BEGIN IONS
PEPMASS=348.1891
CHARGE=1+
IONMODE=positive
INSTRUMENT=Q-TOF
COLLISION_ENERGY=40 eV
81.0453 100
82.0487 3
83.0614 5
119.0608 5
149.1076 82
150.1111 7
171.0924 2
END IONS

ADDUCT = [M+H]+
FORMULA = C19H23F2N3O
GROUPS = alcohol; tertiary amine; benzene ring; pyrrolidine; pyrazole; aryl fluoride
SMILES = OC1CC(c2cc(F)ccc2F)N(Cc2ccn(C3CCCC3)n2)C1
